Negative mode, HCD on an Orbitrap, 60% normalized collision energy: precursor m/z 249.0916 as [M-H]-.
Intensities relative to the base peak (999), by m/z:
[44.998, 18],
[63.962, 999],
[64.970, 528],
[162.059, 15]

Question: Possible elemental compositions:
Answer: C9H18N2O4S (+0.6 ppm), C9H15F5O2 (-1.4 ppm), C8H16FN4O2P (-2.5 ppm), C12H14F4O (+3.2 ppm), C10H11FN6O (+4.2 ppm); 10 CHNOPSFCl formulas within 5 ppm
Question: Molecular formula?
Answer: C9H18N2O4S
Question: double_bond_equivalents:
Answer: 2
Question: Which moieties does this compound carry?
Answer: carboxylic acid; sulfonamide; piperidine
Question: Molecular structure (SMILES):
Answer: CC1CCCCN1S(=O)(=O)N(C)CC(=O)O
